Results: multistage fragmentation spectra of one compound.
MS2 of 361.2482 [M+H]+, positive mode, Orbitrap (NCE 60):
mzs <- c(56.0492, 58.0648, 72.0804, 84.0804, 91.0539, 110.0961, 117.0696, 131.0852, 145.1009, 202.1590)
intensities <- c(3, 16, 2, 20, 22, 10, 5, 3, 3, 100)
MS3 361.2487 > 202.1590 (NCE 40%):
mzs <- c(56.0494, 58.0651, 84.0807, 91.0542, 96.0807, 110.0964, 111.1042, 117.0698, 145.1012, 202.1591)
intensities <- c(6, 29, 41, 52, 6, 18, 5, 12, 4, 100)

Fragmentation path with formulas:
C21H33N2O3+ -(C7H13NO3)-> C14H20N+
Based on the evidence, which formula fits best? C21H32N2O3
Identify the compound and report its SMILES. CCC(C)C(NC(=O)C(C)N1CCC(Cc2ccccc2)CC1)C(=O)O
